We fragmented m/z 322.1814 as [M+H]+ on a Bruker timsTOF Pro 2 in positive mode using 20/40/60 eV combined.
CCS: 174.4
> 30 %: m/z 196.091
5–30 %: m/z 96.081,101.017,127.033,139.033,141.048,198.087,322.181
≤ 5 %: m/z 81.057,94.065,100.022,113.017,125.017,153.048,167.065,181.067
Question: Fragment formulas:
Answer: 196.091 C9H14N3S+; 141.048 C6H9N2S+; 139.033 C6H7N2S+; 127.033 C5H7N2S+; 96.081 C6H10N+
Question: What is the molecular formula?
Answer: C14H23N7S
Question: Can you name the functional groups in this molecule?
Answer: tertiary amine; aniline nitrogen; piperazine; thiazole
Question: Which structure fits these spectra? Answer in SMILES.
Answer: c1(CN2CCN(c3nccs3)C(C)C2)nnnn1CCCC
